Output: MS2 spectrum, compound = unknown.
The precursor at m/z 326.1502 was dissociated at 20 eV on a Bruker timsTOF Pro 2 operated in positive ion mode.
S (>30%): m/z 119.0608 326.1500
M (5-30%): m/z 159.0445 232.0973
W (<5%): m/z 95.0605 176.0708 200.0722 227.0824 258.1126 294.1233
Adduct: [M+H]+
Formula: C18H19N3O3
Groups: amide, methoxy, benzene ring, pyrrolidine, furan, imidazole
Smiles: COC1CC(c2ncc[nH]2)N(C(=O)c2cc3cccc(C)c3o2)C1
